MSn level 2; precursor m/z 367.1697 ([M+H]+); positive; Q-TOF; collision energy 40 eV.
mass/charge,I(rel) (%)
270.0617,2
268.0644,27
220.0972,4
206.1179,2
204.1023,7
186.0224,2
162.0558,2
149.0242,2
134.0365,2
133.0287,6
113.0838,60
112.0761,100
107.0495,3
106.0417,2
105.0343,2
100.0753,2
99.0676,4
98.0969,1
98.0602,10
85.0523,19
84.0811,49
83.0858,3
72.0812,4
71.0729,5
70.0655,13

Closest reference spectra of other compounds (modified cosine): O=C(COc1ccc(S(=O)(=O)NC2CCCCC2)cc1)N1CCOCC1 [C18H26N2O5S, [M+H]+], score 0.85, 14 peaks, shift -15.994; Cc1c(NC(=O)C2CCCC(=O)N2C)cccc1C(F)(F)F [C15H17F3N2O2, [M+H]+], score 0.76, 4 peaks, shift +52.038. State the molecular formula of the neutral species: C18H26N2O4S. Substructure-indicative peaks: 70.0655 = pyrrolinium (proline/pyrrolidine immonium). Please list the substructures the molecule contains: amide, sulfonamide, benzene ring, pyrrolidine. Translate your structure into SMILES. O=C(COc1ccc(S(=O)(=O)NC2CCCCC2)cc1)N1CCCC1.
